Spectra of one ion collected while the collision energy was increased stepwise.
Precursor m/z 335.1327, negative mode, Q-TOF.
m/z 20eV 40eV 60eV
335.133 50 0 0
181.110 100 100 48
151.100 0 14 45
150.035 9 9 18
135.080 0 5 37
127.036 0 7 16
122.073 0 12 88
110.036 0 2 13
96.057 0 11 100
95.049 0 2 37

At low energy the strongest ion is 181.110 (C8H13N4O-), but at high energy 96.057 (C4H6N3-) outgrows it.
Question: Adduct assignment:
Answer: [M-H]-
Question: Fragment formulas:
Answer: 181.110 C8H13N4O-, 127.036 C7H5F2-, 122.073 C6H8N3-, 110.036 C4H4N3O-, 96.057 C4H6N3-, 95.049 C6H7O-
Question: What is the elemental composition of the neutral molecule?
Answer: C16H18F2N4O2
Question: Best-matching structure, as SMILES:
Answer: Cc1nnc(C2OCCC2CNC(=O)Cc2ccc(F)cc2F)[nH]1
